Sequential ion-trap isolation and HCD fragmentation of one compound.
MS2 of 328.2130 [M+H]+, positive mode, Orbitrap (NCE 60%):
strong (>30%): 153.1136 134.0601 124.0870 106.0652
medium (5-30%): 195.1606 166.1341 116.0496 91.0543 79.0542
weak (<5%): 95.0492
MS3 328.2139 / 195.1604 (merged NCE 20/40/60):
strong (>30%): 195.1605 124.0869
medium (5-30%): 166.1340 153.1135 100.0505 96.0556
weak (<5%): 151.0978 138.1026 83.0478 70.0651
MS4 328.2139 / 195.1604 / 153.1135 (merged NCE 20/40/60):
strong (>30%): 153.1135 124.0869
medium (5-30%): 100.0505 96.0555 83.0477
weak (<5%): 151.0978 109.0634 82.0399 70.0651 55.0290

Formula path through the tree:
C18H26N5O+, minus C8H7NO gives C10H19N4+, minus C3H6 gives C7H13N4+
FORMULA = C18H25N5O
SMILES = CNc1ccccc1C(=O)N1CCCC(c2nncn2C(C)C)C1
